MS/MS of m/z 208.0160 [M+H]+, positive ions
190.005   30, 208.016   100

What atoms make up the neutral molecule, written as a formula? C10H6ClNO2. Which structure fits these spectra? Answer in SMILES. c1cnc2c(C(=O)O)cc(Cl)cc2c1. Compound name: 6-chloroquinoline-8-carboxylic acid. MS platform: Orbitrap ID-X. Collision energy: NCE 20.
